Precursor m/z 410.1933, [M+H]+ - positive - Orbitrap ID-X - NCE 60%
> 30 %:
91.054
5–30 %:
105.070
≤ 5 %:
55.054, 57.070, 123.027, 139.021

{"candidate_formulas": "C20H31N3O2S2 (+0.6 ppm), C17H32FN3O3S2 (-2.2 ppm), C16H32Cl2F3N3O (-3.5 ppm), C20H26ClF2N5 (+3.8 ppm); 52 CHNOPSFCl formulas within 5 ppm", "formula": "C20H31N3O2S2", "fragments": "105.070 C8H9+; 91.054 C7H7+; 55.054 C4H7+", "smiles": "CCCCCCCCCCCCc1ccc(S(=O)(=O)Nc2nncs2)cc1"}
